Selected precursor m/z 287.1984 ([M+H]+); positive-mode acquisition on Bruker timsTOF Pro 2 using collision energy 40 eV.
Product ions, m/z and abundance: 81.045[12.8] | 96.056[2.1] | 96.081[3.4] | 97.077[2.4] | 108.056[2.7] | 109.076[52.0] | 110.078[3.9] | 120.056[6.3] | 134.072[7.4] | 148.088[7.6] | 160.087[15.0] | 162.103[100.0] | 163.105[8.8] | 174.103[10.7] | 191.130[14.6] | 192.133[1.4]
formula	C15H22N6
precursor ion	C15H23N6+
fragments	191.130 C10H15N4+, 174.103 C10H12N3+, 162.103 C9H12N3+, 160.087 C9H10N3+, 148.088 C8H10N3+, 134.072 C7H8N3+, 109.076 C6H9N2+, 81.045 C4H5N2+
rdbe	8
smiles	CCn1ccnc1CNCC1CCCN1c1cccnn1
